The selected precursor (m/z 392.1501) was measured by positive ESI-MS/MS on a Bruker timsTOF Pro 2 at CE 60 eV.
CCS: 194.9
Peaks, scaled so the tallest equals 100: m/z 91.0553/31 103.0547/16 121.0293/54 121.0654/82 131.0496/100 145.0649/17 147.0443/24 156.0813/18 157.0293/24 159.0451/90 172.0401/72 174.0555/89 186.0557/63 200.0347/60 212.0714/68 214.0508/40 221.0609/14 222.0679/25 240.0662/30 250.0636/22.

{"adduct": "[M+H]+", "formula": "C23H21NO5", "precursor_ion": "C23H22NO5+", "smiles": "COc1ccc(C2c3c(oc4ccccc4c3=O)C(=O)N2CC2CCCO2)cc1"}
